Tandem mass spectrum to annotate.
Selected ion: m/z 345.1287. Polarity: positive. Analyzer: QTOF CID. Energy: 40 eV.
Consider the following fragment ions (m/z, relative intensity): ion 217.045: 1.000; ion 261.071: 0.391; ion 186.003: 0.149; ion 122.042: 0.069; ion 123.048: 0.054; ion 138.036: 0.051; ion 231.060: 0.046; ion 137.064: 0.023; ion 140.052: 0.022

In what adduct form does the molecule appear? [M+H]+. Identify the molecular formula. C15H21FN2O4S. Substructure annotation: aniline nitrogen; sulfonamide; benzene ring; morpholine; aryl fluoride. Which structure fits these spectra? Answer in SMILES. CNS(=O)(=O)c1ccc(N2CCOC3(CCCOC3)C2)c(F)c1.
